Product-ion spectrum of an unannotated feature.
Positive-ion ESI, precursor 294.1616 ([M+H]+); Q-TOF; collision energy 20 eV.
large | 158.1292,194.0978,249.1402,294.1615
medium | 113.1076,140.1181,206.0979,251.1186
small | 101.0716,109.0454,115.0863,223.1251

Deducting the [M+H]+ adduct from the precursor gives 294.1616 - 1.0073 = 293.1543 Da.
10 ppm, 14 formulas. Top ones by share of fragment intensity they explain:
C15H20FN3O2 +1.3 ppm, 100%
C18H19N3O +5.2 ppm, 99%
C8H17F2N9O +6.5 ppm, 100%
Tied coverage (C15H20FN3O2 / C8H17F2N9O). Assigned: C15H20FN3O2 | +1.3 ppm | RDBE 7
The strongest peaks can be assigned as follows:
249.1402 C14H18FN2O+, loss of formamide (or NH3 + CO) (CH3NO)
206.0979 C12H13FNO+, loss of C3H8N2O
194.0978 C11H13FNO+, loss of C4H8N2O
158.1292 C7H16N3O+, loss of C8H5FO
113.1076 C6H13N2+, loss of C9H8FNO2
These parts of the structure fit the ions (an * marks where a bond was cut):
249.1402 *CN1CCCN(C(=O)Cc2ccc(F)cc2)CC1
158.1292 *N1CCCN(CC(N)=O)CC1
113.1076 *CN1CCCN(*)CC1
Spectrum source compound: NC(=O)CN1CCCN(C(=O)Cc2ccc(F)cc2)CC1, C15H20FN3O2.
